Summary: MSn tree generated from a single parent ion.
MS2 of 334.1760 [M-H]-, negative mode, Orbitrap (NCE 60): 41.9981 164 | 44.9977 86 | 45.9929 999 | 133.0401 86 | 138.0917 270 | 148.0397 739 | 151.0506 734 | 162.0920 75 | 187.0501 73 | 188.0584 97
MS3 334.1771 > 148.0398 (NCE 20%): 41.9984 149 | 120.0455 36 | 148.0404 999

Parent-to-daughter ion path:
C17H24N3O4- -(C9H18N2O2)-> C8H6NO2-
Formula	C17H25N3O4
Smiles	Cc1c(NC(=O)C(C)N2CCCC(C(C)O)C2)cccc1[N+](=O)[O-]
